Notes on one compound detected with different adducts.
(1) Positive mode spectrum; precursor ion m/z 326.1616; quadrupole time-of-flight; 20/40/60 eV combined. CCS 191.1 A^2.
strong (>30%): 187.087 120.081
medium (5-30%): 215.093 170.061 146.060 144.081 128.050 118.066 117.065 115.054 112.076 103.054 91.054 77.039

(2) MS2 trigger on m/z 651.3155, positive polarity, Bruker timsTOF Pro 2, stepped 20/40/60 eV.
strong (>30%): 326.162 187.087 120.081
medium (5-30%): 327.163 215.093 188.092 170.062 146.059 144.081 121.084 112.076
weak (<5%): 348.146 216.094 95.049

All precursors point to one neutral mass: 325.1543 from 326.1616 as [M+H]+, 325.1541 from 651.3155 as [2M+H]+.
Q: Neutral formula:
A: C17H19N5O2
Q: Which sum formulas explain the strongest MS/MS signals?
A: from the [M+H]+ precursor, 146.060 C9H8NO+; 144.081 C10H10N+; 120.081 C8H10N+; 112.076 C6H10NO+; 103.054 C8H7+
Q: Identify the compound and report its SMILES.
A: CC(NC(=O)C=C1CCC1)c1ccc(-n2cc(C(N)=O)nn2)cc1
Q: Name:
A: 1-{4-[1-(2-cyclobutylideneacetamido)ethyl]phenyl}-1H-1,2,3-triazole-4-carboxamide
